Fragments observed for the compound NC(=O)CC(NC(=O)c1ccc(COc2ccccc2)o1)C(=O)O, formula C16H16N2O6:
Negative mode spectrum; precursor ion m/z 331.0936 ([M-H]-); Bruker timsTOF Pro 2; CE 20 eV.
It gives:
LARGE (30-100%): 331.0952; 313.0838; 194.0704; 114.0201; 238.0593. MEDIUM (5-30%): 216.0664; 93.0344; 220.0490.
